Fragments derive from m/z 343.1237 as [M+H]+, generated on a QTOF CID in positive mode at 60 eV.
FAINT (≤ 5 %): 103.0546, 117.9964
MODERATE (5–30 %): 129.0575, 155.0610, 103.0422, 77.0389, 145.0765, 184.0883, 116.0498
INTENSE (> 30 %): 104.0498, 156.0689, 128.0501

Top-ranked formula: C17H18N4O2S. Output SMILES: CN(C(C)(C#N)C1CC1)S(=O)(=O)c1cnc(-c2ccccc2)nc1.
